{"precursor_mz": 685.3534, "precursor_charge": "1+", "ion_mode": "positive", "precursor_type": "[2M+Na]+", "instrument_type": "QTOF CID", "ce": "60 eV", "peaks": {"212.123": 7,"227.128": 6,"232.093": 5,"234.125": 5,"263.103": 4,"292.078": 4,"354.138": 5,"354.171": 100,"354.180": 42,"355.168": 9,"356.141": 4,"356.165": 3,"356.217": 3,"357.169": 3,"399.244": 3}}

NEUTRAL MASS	331.1817
FRAGMENTS	354.171 C16H29NNaO4S+
FORMULA	C16H29NO4S
RDBE	3
SMILES	O=C(CCCC1CCCCC1)NCC1(O)CCS(=O)(=O)CC1
NAME	4-cyclohexyl-N-[(4-hydroxy-1,1-dioxo-1lambda6-thian-4-yl)methyl]butanamide
